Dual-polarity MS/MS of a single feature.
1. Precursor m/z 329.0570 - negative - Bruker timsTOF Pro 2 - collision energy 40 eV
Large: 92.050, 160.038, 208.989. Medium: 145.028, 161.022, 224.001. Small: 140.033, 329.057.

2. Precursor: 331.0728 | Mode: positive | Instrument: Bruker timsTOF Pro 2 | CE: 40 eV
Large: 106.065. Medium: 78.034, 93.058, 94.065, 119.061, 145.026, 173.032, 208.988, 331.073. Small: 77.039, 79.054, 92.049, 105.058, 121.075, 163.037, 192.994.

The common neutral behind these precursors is 330.0643 from 329.0570 as [M-H]-, 330.0655 from 331.0728 as [M+H]+.
{"formula": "C14H13F3N2O2S", "fragments": "from the [M-H]- precursor, 224.001 C7H5F3NO2S-; 208.989 C7H4F3O2S-; 145.028 C7H4F3-; 92.050 C6H6N-", "name": "N-[2-(pyridin-2-yl)ethyl]-4-(trifluoromethyl)benzene-1-sulfonamide", "smiles": "O=S(=O)(NCCc1ccccn1)c1ccc(C(F)(F)F)cc1"}
